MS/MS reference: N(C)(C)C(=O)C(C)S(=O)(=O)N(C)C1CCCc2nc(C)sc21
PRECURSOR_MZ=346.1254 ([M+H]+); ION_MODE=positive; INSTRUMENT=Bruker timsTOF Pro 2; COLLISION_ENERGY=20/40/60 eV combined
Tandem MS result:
> 30 % at m/z 152.054 [C8H10NS+].
5–30 % at m/z 99.069 [C5H9NO+], 171.968, 285.074 [C12H17N2O2S2+].
≤ 5 % at m/z 211.108.
CCS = 257.7
